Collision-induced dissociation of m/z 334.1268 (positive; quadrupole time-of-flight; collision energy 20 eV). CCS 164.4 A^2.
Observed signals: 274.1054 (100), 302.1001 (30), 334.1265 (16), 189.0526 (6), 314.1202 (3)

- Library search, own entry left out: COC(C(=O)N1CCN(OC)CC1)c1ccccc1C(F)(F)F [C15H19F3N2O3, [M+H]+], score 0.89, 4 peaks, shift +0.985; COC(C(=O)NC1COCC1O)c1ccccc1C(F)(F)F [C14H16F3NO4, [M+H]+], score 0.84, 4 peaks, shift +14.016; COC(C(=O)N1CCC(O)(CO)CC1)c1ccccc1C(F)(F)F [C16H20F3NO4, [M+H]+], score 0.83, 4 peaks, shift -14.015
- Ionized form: [M+H]+
- Formulas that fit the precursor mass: C15H18F3NO4 (+2.2 ppm), C21H19NOS (+2.4 ppm), C17H19NO6 (-5.1 ppm), C12H22F3NO4S (-7.9 ppm); 62 CHNOPSFCl formulas within 10 ppm
- Which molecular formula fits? C15H18F3NO4
- Determine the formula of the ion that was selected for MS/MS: C15H19F3NO4+
- Ring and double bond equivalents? 6
- What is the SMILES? COC(C(=O)N1CC(O)C(OC)C1)c1ccccc1C(F)(F)F
- State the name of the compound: rac-1-[(3R,4R)-3-hydroxy-4-methoxypyrrolidin-1-yl]-2-methoxy-2-[2-(trifluoromethyl)phenyl]ethan-1-one
